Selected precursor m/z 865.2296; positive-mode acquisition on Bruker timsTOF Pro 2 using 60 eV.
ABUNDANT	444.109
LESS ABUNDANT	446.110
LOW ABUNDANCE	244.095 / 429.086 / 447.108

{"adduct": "[2M+Na]+", "neutral_mass": "421.1195", "formula": "C20H23NO7S", "fragments": "444.109 C20H23NNaO7S+, 244.095 C12H15NNaO3+", "groups": "amide; sulfone; methoxy; benzene ring", "smiles": "COc1ccc(OC)c(CNC(=O)CCS(=O)(=O)c2ccc3c(c2)OCCO3)c1"}
